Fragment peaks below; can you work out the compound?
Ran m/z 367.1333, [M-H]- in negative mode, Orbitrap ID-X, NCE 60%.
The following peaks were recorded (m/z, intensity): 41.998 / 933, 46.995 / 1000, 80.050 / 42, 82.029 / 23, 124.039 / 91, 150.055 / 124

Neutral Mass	368.1406
Precursor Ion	C17H23N2O5S-
Fragments	46.995 CH3S-; 41.998 CNO-
Diagnostic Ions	41.998 = cyanate
Formula	C17H24N2O5S
Rdbe	7
Groups	ester; amide; methoxy; thioether; benzene ring
Smiles	COC(=O)C(CCSC)NC(=O)CCNC(=O)c1cccc(OC)c1
